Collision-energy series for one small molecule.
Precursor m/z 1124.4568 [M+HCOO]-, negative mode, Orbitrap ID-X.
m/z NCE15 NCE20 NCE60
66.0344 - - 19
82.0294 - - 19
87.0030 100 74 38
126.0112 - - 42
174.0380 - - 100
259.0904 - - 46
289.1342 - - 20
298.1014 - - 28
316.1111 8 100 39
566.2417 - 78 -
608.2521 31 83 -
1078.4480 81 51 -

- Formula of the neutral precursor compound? C57H70ClN7O10S
- Elucidated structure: CC(=O)N1c2ccc(-c3ccc(C(=O)NCCOCCOCCOCCOCC(=O)NC(C(=O)N4CC(O)CC4C(=O)NCc4ccc(-c5scnc5C)cc4)C(C)(C)C)cc3)cc2C(Nc2ccc(Cl)cc2)CC1C
- Name: MZP-55
